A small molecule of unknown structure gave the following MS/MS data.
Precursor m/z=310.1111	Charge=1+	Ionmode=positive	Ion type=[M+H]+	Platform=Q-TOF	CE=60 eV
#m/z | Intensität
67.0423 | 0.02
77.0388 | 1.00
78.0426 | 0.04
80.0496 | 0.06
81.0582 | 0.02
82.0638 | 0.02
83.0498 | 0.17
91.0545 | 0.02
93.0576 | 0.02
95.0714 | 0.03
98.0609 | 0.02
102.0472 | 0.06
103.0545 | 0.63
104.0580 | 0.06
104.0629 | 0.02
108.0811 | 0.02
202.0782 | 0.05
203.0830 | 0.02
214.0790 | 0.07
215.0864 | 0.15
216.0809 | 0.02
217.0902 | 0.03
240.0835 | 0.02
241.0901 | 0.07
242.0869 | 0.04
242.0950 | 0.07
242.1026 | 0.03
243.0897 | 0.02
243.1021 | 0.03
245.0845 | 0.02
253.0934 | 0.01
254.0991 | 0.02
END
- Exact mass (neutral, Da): 309.1035
- For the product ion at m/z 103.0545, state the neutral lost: C7H13NO4S
- Which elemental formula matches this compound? C15H19NO4S
- Connectivity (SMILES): C=Cc1ccc(S(=O)(=O)N2CCOCC23CCOC3)cc1
- Name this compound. 6-(4-ethenylbenzenesulfonyl)-2,9-dioxa-6-azaspiro[4.5]decane
